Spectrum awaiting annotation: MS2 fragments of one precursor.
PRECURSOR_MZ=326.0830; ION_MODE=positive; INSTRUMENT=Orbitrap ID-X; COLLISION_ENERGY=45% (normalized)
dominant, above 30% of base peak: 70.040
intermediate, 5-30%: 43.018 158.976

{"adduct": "[M+H]+", "formula": "C15H17Cl2N3O", "smiles": "CC(C)(C)C(O)C(=Cc1ccc(Cl)cc1Cl)n1cncn1", "name": "Diniconazole"}
